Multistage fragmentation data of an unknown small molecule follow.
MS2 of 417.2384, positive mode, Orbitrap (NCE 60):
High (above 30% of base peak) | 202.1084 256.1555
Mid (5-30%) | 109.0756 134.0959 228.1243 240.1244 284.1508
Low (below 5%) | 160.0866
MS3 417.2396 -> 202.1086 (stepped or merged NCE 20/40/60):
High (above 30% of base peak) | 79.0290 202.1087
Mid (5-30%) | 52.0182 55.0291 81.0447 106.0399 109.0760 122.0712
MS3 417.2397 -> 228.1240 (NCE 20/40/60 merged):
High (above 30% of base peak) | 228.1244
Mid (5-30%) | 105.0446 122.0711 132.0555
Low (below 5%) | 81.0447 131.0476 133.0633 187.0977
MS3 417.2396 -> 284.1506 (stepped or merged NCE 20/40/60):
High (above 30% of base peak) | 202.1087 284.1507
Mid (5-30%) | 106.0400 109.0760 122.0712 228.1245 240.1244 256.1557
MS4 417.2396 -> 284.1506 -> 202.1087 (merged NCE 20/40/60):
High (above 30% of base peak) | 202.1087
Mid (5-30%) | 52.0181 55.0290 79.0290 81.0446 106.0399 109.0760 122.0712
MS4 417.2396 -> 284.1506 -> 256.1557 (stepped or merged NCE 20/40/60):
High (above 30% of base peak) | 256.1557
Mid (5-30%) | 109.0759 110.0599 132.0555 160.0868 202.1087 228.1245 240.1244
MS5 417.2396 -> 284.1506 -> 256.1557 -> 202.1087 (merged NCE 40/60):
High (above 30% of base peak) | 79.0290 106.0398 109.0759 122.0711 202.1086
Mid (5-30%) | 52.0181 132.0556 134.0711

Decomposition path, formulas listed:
C24H29N6O+ -(C14H17NO)-> C10H12N5+
C24H29N6O+ -(C12H15NO)-> C12H14N5+
C24H29N6O+ -(C9H11N)-> C15H18N5O+ -(C5H6O)-> C10H12N5+
C24H29N6O+ -(C9H11N)-> C15H18N5O+ -(CO)-> C14H18N5+ -(C4H6)-> C10H12N5+
Q: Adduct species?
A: [M+H]+
Q: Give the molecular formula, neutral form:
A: C24H28N6O
Q: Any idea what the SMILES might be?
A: Cc1cc(C)n(-c2ccnc(N3CCC(C(=O)N4CCc5ccccc5C4)CC3)n2)n1
Q: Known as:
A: 2-{1-[4-(3,5-DIMETHYL-1H-PYRAZOL-1-YL)PYRIMIDIN-2-YL]PIPERIDINE-4-CARBONYL}-1,2,3,4-TETRAHYDROISOQUINOLINE
